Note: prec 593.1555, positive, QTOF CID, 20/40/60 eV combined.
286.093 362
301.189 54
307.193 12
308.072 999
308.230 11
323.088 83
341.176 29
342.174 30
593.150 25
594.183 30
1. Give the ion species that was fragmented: [2M+Na]+
2. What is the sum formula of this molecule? C11H10F3N5O
